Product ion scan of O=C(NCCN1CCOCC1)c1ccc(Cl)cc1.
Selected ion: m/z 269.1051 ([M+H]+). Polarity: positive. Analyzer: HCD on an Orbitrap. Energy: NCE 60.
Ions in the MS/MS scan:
mid-size peaks at m/z 129.010	182.037.
big peaks at m/z 138.994.
